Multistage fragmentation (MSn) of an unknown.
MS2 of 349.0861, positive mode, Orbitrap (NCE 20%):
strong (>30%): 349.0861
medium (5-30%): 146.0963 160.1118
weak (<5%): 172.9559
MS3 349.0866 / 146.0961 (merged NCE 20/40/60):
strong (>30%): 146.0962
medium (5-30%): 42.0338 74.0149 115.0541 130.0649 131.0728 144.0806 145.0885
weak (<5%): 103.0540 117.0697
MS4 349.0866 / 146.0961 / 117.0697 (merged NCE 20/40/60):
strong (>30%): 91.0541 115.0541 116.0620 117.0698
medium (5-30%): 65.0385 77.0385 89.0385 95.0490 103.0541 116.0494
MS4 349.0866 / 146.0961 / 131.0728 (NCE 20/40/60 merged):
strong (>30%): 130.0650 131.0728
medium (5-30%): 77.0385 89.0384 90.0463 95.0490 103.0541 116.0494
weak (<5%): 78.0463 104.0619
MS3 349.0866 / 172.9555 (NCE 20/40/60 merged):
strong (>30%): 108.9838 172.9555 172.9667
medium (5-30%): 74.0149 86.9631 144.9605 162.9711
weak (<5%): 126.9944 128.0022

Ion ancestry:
C18H19Cl2N2O+, minus C8H7Cl2NO gives C10H12N+, minus CH3N gives C9H9+
C18H19Cl2N2O+, minus C8H7Cl2NO gives C10H12N+, minus CH3 gives C9H9N+
C18H19Cl2N2O+, minus C11H16N2 gives C7H3Cl2O+
State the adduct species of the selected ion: [M+H]+. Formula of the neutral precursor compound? C18H18Cl2N2O. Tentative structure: CN1CCc2ccccc2C1CNC(=O)c1ccc(Cl)c(Cl)c1. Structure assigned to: BPR1M97.
